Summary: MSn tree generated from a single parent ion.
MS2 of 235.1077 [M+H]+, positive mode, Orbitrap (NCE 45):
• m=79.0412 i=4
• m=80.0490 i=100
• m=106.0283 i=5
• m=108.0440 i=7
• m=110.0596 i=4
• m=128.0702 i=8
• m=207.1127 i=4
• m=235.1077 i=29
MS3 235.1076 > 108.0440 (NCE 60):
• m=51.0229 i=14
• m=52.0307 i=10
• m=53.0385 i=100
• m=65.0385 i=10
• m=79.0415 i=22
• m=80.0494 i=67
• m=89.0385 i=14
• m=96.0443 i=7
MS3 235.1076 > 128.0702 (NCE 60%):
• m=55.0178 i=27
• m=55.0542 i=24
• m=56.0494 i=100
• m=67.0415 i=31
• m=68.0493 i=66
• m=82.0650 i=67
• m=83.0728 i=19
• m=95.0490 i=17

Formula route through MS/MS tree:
C12H15N2O3+ -(C6H9NO2)-> C6H6NO+
C12H15N2O3+ -(C6H5NO)-> C6H10NO2+
1. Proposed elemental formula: C12H14N2O3
2. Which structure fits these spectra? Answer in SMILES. O=C(O)C1CCCN(C(=O)c2ccncc2)C1
